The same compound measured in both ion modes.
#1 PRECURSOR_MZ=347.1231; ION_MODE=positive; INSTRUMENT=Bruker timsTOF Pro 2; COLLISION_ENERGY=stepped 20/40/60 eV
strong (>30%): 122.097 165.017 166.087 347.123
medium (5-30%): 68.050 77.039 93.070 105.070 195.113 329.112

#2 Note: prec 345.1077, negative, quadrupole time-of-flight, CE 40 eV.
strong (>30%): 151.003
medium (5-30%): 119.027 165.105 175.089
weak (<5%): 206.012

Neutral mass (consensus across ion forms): 346.1158 from 347.1231 as [M+H]+; 346.1150 from 345.1077 as [M-H]-
1. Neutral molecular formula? C18H19FN2O2S
2. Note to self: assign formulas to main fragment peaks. from the [M-H]- precursor, 151.003 C8H4FS-
3. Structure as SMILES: O=C(NCc1cc2cc(F)ccc2s1)N1CC2CC3CC2C1C3O
